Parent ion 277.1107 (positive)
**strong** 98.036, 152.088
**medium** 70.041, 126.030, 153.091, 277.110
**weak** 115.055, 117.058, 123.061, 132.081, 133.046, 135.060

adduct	[M+H]+
neutral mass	276.1023
candidate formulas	C15H17ClN2O (+1.7 ppm), C13H13FN4O2 (+4.2 ppm), C9H19ClF2N2O3 (-6.5 ppm), C8H14ClFN8 (+7.3 ppm); 27 CHNOPSFCl formulas within 10 ppm
formula	C13H13FN4O2
fragments	152.088 C9H11FN+, 135.060 C9H8F+, 126.030 C4H4N3O2+, 123.061 C8H8F+, 70.041 C2H4N3+
rdbe	9
name	4-[2-(8-fluoro-1,2,3,4-tetrahydroisoquinolin-2-yl)-2-oxoethyl]-4,5-dihydro-1H-1,2,4-triazol-5-one
smiles	O=C(Cn1cn[nH]c1=O)N1CCc2cccc(F)c2C1
instrument	Bruker timsTOF Pro 2
collision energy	stepped 20/40/60 eV
